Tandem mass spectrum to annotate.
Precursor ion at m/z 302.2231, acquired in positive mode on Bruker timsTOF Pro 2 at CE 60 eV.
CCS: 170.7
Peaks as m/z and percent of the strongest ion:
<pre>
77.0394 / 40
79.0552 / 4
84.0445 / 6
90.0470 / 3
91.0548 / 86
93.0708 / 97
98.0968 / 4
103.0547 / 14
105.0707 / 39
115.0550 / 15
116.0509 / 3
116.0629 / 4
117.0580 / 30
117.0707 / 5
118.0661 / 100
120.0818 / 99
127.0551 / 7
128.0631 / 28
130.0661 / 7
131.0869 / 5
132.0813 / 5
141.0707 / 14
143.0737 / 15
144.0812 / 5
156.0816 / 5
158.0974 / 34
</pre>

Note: [M+H]+ assumed; M = 302.2231 - 1.0073 = 301.2158 Da.
Only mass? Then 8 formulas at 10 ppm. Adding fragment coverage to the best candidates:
C18H27N3O +1.4 ppm, 99%
C15H28FN3O2 -2.4 ppm, 22%
C16H32NO2P -4.1 ppm, 22%
C11H24FN9 +6.5 ppm, 67%
C15H31N3OS -9.8 ppm, 16%
Fragment-based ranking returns C18H27N3O; error = +1.4 ppm, RDBE = 7.
How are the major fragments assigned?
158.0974 C11H12N+, loss of C7H16N2O
128.0631 C10H8+, loss of C8H20N3O
120.0818 C8H10N+, loss of C10H18N2O
118.0661 C8H8N+, loss of C10H20N2O
117.0580 C8H7N+, loss of C10H21N2O
105.0707 C8H9+, loss of C10H19N3O
93.0708 C7H9+, loss of C11H19N3O
91.0548 C7H7+, loss of C11H21N3O; benzyl/tropylium
77.0394 C6H5+, loss of C12H23N3O; phenyl
Fragments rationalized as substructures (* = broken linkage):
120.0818 *Cc1ccccc1CN*
118.0661 *Cc1ccccc1CN*
117.0580 *Cc1ccccc1CN*
105.0707 *Cc1ccccc1C*
What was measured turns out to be CC1CCCCN1Cc1ccccc1CNC(=O)C1(N)CC1, i.e. C18H27N3O.
